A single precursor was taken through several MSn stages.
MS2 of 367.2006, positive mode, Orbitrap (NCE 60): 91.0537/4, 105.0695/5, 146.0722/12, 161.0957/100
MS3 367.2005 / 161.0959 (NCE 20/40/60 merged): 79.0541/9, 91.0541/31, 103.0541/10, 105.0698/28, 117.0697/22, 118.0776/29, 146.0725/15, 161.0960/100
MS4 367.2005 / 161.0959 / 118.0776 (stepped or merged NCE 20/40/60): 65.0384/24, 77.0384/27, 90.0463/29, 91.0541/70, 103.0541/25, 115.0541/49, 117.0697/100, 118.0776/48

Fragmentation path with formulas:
C22H27N2O3+, minus C11H14N2O2 gives C11H13O+, minus C2H3O gives C9H10+
Adduct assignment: [M+H]+
What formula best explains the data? C22H26N2O3
What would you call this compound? 4-tert-butyl-N-[4-methoxy-3-(2-oxopyrrolidin-1-yl)phenyl]benzamide
Q: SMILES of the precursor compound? COc1ccc(NC(=O)c2ccc(C(C)(C)C)cc2)cc1N1CCCC1=O
